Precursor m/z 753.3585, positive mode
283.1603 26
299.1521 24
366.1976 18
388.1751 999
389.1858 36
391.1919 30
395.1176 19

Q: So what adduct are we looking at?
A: [2M+Na]+
Q: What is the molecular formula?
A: C20H23N5O2
Q: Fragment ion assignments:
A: 388.1751 C20H23N5NaO2+
Q: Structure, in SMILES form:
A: Cc1cc(CN2CCN(C(=O)c3cnn(-c4ccccc4C)c3)CC2)no1
Q: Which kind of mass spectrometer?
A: Bruker timsTOF Pro 2
Q: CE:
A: 20 eV
Q: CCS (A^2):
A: 274.8
